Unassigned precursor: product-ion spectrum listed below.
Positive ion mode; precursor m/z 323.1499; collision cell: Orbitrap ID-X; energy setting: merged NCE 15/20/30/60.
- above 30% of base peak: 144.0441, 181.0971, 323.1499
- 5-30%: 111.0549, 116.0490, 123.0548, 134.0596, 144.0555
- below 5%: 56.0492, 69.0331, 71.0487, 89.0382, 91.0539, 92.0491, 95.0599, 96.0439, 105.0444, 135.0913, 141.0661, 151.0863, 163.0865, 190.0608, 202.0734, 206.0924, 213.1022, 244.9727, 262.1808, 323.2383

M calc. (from [M+H]+): 323.1499 - 1.0073 = 322.1426 Da
5 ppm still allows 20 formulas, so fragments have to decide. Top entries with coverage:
C18H18N4O2 -1.1 ppm, 99%
C11H15FN10O +3.7 ppm, 79%
C15H19FN4O3 -4.6 ppm, 99%
Candidate C18H18N4O2 preferred (-1.1 ppm, RDBE 12); candidates such as C15H19FN4O3 achieve the same coverage only with more heteroatom kinds.
Proposed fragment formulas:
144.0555 C8H6N3+, loss of C10H13NO2
144.0441 C9H6NO+, loss of C9H13N3O
134.0596 C8H8NO+, loss of C10H11N3O
123.0548 C6H7N2O+, loss of C12H12N2O
116.0490 C8H6N+, loss of C10H13N3O2
The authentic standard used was 2-{[1-(1H-indole-6-carbonyl)azetidin-3-yl]methyl}-6-methyl-2,3-dihydropyridazin-3-one, C18H18N4O2, SMILES Cc1ccc(=O)n(CC2CN(C(=O)c3ccc4cc[nH]c4c3)C2)n1.
